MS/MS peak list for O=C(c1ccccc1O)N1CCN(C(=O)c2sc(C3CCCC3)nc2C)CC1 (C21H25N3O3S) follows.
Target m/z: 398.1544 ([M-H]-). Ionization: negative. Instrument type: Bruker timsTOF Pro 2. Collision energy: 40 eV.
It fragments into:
>30%: [162.0561 [C9H8NO2-]; 166.0699 [C9H12NS-]; 70.9970]
5-30%: [93.0348 [C6H5O-]]
<5%: [188.0712 [C11H10NO2-]; 278.1349 [C14H20N3OS-]; 135.0445 [C8H7O2-]; 111.0560 [C5H7N2O-]; 205.0984 [C11H13N2O2-]; 210.0596]
Collision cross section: 208.2
